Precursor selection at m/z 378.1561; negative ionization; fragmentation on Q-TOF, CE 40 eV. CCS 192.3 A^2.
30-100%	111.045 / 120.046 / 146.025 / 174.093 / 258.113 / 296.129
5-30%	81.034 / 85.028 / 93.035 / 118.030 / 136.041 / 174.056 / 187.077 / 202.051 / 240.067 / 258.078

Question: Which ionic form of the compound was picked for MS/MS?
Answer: [M+HCOO]-
Question: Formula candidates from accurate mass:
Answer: C18H23NO5 (+0.8 ppm), C19H27NS2 (-1.8 ppm), C12H25F2NO7 (-6.0 ppm); 38 CHNOPSFCl formulas within 10 ppm
Question: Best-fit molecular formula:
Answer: C18H23NO5
Question: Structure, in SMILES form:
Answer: CC1(C)CC(NC(=O)C2=CC(O)C(O)C(O)C2)c2ccccc2O1
